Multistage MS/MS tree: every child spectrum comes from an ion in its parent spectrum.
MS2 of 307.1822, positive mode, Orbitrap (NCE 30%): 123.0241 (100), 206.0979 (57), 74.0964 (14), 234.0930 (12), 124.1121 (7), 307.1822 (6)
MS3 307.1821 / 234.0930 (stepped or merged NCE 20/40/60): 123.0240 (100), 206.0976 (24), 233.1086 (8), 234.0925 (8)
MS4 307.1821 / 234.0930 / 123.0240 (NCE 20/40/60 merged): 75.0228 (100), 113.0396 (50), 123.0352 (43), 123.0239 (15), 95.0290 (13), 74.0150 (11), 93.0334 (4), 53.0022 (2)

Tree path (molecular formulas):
C17H24FN2O2+, minus C4H11N gives C13H13FNO2+, minus C6H9NO gives C7H4FO+
Which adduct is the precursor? [M+H]+. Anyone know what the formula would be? C17H23FN2O2. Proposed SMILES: CCCCNC(=O)C1CCN(C(=O)c2ccccc2F)CC1.
